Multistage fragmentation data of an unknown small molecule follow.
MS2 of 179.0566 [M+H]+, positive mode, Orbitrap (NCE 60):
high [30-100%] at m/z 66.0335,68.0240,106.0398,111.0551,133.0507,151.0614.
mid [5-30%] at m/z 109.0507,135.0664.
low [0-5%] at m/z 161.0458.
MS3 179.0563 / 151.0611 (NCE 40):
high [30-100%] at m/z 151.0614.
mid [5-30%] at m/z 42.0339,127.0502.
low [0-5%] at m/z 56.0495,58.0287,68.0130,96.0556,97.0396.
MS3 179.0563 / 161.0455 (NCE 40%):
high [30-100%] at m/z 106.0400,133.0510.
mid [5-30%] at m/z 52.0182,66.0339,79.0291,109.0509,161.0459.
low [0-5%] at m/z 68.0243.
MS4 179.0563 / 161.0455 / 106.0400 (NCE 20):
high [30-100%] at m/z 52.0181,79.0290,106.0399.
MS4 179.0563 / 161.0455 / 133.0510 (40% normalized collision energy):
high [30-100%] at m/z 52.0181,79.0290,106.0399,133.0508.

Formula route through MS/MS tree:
C7H7N4O2+, minus CO gives C6H7N4O+
C7H7N4O2+, minus H2O gives C7H5N4O+, minus C2HNO gives C5H4N3+
C7H7N4O2+, minus H2O gives C7H5N4O+, minus CO gives C6H5N4+
FORMULA	C7H6N4O2
SMILES	Cc1nc2ncnn2cc1C(=O)O
